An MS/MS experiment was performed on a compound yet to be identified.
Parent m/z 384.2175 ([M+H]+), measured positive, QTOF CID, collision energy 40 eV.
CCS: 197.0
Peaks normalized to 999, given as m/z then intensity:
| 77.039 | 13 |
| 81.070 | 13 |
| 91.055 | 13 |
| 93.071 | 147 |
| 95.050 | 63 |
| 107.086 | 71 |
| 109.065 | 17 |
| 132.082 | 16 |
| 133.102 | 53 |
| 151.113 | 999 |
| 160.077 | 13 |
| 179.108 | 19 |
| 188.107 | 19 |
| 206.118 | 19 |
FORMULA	C23H29NO4
SMILES	CC(OC(=O)C12CC3CC(CC(O)(C3)C1)C2)C(=O)N1CCCc2ccccc21
